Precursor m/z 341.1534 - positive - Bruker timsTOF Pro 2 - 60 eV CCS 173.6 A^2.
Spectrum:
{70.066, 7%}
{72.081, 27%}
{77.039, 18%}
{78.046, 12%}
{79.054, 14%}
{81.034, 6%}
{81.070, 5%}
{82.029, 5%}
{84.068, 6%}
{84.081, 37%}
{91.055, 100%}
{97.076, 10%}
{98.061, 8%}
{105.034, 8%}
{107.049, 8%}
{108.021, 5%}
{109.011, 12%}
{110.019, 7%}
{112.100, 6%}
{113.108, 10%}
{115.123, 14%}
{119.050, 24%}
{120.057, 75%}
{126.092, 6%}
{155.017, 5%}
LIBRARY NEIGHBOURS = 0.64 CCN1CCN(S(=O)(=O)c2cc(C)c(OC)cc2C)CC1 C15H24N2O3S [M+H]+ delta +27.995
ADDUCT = [M+H]+
NEUTRAL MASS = 340.1457
CANDIDATE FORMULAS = C16H24N2O4S (+1.3 ppm), C10H25N6O3PS (+4.3 ppm), C17H25FN2S2 (+5.3 ppm); 58 CHNOPSFCl formulas within 10 ppm
FORMULA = C16H24N2O4S
FRAGMENTS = 120.057 C8H8O+; 119.050 C8H7O+; 91.055 C7H7+; 84.081 C5H10N+; 72.081 C4H10N+
DIAGNOSTIC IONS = 77.039 = phenyl
NAME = 1-(4-ethylpiperazin-1-yl)-2-(4-methanesulfonylphenoxy)propan-1-one
SMILES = CCN1CCN(C(=O)C(C)Oc2ccc(S(C)(=O)=O)cc2)CC1
